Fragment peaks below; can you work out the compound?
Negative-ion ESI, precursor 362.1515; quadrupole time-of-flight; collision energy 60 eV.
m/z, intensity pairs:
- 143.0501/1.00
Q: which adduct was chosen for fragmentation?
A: [M-H]-
Q: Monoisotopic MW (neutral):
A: 363.1583
Q: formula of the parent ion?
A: C21H20N3O3-
Q: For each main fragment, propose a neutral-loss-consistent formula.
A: 143.0501 C10H7O-
Q: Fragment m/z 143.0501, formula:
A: C10H7O-
Q: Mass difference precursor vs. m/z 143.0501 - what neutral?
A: C11H13N3O2
Q: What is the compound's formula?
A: C21H21N3O3
Q: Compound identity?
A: N-{4-[(carbamoylamino)methyl]phenyl}-2-(naphthalen-1-yloxy)propanamide
Q: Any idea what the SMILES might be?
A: CC(Oc1cccc2ccccc12)C(=O)Nc1ccc(CNC(N)=O)cc1
